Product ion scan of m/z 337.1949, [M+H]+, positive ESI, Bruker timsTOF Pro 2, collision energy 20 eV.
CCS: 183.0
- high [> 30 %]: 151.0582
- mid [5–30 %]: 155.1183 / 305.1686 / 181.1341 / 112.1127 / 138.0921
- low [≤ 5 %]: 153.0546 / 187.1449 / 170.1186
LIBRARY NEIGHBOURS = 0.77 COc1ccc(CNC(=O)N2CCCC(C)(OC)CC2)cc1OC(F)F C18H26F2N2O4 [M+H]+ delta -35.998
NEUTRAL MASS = 336.1871
FORMULA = C18H28N2O2S
PRECURSOR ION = C18H29N2O2S+
SMILES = C1(C)(OC)CCCN(C(=O)NC(C)c2ccc(SC)cc2)CC1
